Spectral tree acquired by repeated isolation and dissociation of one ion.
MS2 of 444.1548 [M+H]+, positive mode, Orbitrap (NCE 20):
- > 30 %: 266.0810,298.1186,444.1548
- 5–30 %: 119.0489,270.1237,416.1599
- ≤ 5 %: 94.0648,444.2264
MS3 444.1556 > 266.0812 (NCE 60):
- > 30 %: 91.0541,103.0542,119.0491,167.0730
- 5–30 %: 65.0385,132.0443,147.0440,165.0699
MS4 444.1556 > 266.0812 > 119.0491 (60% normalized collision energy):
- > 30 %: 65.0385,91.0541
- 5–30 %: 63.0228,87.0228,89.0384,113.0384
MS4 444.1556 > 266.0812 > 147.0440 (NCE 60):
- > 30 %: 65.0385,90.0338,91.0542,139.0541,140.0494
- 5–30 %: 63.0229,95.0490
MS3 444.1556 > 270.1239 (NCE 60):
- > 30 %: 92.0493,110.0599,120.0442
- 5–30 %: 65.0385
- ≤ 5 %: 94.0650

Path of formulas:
C25H22N3O5+ -(C9H10N2O2)-> C16H12NO3+ -(C8H5NO2)-> C8H7O+
C25H22N3O5+ -(C9H10N2O2)-> C16H12NO3+ -(C7H5NO)-> C9H7O2+
C25H22N3O5+ -(C10H6O3)-> C15H16N3O2+
Suggest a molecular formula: C25H21N3O5. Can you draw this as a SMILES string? CC1Oc2ccc(NC(=O)c3cccc(NC(=O)C4Cc5ccccc5O4)c3)cc2NC1=O.
